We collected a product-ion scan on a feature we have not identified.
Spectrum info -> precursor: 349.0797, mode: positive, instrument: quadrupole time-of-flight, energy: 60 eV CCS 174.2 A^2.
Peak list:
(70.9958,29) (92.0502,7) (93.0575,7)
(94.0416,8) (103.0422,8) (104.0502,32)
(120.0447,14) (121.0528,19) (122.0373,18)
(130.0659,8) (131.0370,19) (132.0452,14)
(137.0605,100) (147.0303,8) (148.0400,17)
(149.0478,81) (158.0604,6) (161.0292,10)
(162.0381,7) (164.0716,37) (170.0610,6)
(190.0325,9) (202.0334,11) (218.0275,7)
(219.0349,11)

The [M+H]+ assignment implies a neutral mass of 349.0797 - 1.0073 = 348.0724 Da.
Formula: C15H16N4O2S2, +2.7 ppm, RDBE 10 (one of 119 candidates at 10 ppm).
Can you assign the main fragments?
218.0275 C11H8NO2S+, loss of C4H9N3S
202.0334 C11H8NOS+, loss of C4H9N3OS
190.0325 C10H8NOS+, loss of C5H9N3OS
162.0381 C9H8NS+, loss of C6H9N3O2S
161.0292 C9H7NS+, loss of C6H10N3O2S
137.0605 C8H9O2+, loss of C7H8N4S2
Possible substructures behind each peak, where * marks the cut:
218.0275 *c1csc(-c2cccc(OC)c2OC)n1
137.0605 *c1cccc(OC)c1OC
Matched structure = 3-({[2-(2,3-dimethoxyphenyl)-1,3-thiazol-4-yl]methyl}sulfanyl)-5-methyl-4H-1,2,4-triazole, C15H16N4O2S2, COc1cccc(-c2nc(CSc3nnc(C)[nH]3)cs2)c1OC
Isomers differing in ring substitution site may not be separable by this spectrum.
